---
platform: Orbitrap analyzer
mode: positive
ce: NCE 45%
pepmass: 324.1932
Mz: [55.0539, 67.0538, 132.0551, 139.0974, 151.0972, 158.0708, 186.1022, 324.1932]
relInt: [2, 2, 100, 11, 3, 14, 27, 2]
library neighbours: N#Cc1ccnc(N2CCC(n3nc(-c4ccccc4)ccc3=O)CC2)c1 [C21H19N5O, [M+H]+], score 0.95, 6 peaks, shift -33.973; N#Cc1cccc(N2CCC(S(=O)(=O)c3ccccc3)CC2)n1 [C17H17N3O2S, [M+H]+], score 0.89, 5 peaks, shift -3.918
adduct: [M+H]+
neutral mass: 323.1858
formula: C17H21N7
smiles: CN(C)c1cc(NC2CCN(c3cc(C#N)ccn3)CC2)ncn1
name: 2-(4-{[6-(dimethylamino)pyrimidin-4-yl]amino}piperidin-1-yl)pyridine-4-carbonitrile
